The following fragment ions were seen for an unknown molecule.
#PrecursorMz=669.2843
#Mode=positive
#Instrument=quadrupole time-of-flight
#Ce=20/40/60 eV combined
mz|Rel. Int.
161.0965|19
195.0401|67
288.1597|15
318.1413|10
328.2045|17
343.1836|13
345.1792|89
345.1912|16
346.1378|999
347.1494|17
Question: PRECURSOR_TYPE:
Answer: [2M+Na]+
Question: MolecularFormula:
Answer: C15H21N3O5
Question: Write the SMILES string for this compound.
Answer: n1c(C)noc1COCC(=O)N1C(C(=O)O)CC2CCCCC21
